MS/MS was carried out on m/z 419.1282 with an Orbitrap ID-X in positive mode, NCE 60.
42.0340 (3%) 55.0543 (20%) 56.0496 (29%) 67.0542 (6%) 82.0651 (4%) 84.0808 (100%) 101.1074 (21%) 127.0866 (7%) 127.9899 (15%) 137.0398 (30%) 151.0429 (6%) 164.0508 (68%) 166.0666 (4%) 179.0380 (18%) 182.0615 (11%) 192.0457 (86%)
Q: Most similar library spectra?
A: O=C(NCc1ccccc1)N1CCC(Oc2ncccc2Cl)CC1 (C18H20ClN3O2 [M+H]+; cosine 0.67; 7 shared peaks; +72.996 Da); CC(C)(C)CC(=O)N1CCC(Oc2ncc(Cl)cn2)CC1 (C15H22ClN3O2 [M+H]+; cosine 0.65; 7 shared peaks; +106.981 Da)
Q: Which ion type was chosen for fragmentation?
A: [M+H]+
Q: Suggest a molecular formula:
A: C20H20ClFN4O3
Q: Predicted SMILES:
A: c1cc(F)c2[nH]c(C(=O)NC3CCN(C(=O)c4cc(Cl)c[nH]4)CC3)cc2c1OC
